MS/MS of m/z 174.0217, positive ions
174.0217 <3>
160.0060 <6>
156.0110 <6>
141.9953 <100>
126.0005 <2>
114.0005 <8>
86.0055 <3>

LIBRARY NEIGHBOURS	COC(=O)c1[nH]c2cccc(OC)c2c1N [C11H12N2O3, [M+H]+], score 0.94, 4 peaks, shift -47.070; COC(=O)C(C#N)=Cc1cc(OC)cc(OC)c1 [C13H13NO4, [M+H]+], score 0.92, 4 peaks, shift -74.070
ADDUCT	[M+H]+
FORMULA	C6H7NO3S
FRAGMENTS	160.0060 C5H6NO3S+; 156.0110 C6H6NO2S+; 141.9953 C5H4NO2S+; 114.0005 C4H4NOS+
GROUPS	carboxylic acid, methoxy, thiazole
SMILES	COCc1ncsc1C(=O)O
NAME	4-(methoxymethyl)-1,3-thiazole-5-carboxylic acid
INSTRUMENT	Orbitrap ID-X
COLLISION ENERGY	NCE 20
